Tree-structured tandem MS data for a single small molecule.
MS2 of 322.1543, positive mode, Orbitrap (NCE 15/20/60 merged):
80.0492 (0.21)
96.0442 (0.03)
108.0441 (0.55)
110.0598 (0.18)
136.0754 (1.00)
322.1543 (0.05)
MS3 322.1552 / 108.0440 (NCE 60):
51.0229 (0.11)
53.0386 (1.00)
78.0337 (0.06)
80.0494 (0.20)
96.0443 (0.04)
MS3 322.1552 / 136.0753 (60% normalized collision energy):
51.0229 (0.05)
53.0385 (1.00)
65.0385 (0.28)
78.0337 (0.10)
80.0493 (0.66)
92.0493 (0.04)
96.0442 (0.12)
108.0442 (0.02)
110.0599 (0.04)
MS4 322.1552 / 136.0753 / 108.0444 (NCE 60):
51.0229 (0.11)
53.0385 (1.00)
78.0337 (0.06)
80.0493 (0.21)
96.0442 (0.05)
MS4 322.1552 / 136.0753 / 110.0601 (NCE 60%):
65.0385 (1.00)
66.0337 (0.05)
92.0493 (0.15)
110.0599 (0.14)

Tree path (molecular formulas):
C19H20N3O2+, minus C13H14N2O gives C6H6NO+
C19H20N3O2+, minus C11H10N2O gives C8H10NO+, minus C2H4 gives C6H6NO+
C19H20N3O2+, minus C11H10N2O gives C8H10NO+, minus C2H2 gives C6H8NO+
Q: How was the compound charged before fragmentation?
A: [M+H]+
Q: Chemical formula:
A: C19H19N3O2
Q: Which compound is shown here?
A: N-[(2-ETHOXYPYRIDIN-3-YL)METHYL]-N-METHYLQUINOLINE-2-CARBOXAMIDE
Q: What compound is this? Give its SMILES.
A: c1ccc2ccc(C(=O)N(C)Cc3cccnc3OCC)nc2c1
